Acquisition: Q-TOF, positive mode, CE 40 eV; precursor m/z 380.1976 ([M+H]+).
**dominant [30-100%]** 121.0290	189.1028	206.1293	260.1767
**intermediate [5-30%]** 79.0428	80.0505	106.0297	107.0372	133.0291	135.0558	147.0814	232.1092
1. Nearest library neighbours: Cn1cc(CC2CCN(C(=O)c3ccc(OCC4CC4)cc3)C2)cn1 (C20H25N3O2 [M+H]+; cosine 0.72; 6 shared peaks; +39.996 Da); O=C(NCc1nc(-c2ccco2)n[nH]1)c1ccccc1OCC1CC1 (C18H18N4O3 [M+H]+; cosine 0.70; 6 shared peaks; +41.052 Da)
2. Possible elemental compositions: C17H28F3N3OS (-0.5 ppm), C22H25N3O3 (+1.9 ppm), C18H21N9O (+9.0 ppm); 58 CHNOPSFCl formulas within 10 ppm
3. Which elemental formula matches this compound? C22H25N3O3
4. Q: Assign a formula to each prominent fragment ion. 232.1092 C12H14N3O2+, 206.1293 C11H16N3O+, 189.1028 C11H13N2O+, 135.0558 C7H7N2O+, 121.0290 C7H5O2+, 106.0297 C6H4NO+, 80.0505 C5H6N+, 79.0428 C5H5N+
5. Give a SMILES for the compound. O=C(NC1CCN(C(=O)c2ccncc2)CC1)c1ccccc1OCC1CC1
